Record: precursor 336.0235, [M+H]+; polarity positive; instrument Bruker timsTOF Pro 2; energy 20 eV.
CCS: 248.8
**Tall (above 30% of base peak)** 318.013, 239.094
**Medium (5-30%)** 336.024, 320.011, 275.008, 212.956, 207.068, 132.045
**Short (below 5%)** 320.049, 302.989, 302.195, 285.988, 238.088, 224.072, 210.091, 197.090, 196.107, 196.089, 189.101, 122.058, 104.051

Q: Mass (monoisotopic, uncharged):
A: 335.0157
Q: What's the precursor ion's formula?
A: C15H15BrNO3+
Q: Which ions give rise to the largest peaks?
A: 318.013 C15H13BrNO2+; 239.094 C15H13NO2+; 132.045 C8H6NO+
Q: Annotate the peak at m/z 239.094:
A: C15H13NO2+
Q: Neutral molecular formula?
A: C15H14BrNO3
Q: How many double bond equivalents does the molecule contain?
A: 9
Q: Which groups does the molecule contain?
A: amide, alcohol, methoxy, benzene ring, aryl bromide
Q: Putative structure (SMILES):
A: COc1cc(Br)ccc1C(=O)Nc1cccc(CO)c1
